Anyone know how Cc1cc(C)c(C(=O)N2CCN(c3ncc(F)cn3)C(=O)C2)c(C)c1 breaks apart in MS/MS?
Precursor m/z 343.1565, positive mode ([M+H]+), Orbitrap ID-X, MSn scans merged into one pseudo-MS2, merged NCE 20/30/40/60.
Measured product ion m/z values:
strong (>30%): 65.038 91.054 119.085 147.080
medium (5-30%): 63.023 77.038 78.046 79.054 95.049 103.054 104.062 117.070 140.062 195.067 343.155
